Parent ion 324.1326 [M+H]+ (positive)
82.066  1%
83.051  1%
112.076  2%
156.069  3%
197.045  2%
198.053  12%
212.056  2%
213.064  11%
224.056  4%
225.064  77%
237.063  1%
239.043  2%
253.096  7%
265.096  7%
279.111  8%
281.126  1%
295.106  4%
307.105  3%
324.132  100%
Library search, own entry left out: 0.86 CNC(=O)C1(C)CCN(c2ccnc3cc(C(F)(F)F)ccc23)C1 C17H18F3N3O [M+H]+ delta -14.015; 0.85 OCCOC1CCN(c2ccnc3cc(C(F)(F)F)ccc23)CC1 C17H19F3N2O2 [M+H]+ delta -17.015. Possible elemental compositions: C18H20ClF2N (+0.3 ppm), C16H16F3N3O (+2.4 ppm), C14H21N5S2 (+4.6 ppm); 42 CHNOPSFCl formulas within 10 ppm. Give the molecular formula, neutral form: C16H16F3N3O. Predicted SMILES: CC1CN(c2ccnc3cc(C(F)(F)F)ccc23)CC1C(N)=O. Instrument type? Bruker timsTOF Pro 2. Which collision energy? 40 eV. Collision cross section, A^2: 172.3.
